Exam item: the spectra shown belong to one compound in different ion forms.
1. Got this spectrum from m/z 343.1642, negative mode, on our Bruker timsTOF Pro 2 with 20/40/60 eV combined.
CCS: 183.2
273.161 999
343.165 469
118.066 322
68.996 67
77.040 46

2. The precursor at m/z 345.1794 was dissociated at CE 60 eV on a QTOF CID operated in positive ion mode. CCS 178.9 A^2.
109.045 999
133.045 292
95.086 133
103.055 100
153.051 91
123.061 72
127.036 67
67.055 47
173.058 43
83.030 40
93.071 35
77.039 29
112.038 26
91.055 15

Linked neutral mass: 344.1715 from 343.1642 as [M-H]-; 344.1721 from 345.1794 as [M+H]+
Question: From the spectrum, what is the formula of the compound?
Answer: C17H23F3N2O2
Question: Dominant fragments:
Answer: from the [M+H]+ precursor, 153.051 C9H7F2+, 133.045 C9H6F+, 103.055 C8H7+, 95.086 C7H11+, 67.055 C5H7+
Question: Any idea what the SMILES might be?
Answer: FC(F)(F)C(C)(NC(=O)NC1CCC(CO)CC1)c1ccccc1
